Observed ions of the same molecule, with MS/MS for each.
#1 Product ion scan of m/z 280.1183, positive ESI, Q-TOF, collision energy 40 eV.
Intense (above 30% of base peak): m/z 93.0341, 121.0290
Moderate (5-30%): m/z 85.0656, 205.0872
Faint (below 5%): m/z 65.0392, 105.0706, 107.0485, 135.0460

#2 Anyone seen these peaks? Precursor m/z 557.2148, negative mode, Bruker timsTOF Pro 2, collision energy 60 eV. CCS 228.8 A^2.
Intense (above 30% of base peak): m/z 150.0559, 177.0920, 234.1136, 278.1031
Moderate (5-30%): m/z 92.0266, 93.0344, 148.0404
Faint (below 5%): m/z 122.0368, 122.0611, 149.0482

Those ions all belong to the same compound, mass 279.1110 from 280.1183 as [M+H]+, 279.1110 from 557.2148 as [2M-H]-.
1. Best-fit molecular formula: C14H17NO5
2. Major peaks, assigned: from the [2M-H]- precursor, 278.1031 C14H16NO5-, 234.1136 C13H16NO3-, 177.0920 C11H13O2-, 150.0559 C8H8NO2-, 92.0266 C6H4O-
3. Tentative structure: O=C(O)CNC(=O)c1cccc(OCC2CCCO2)c1
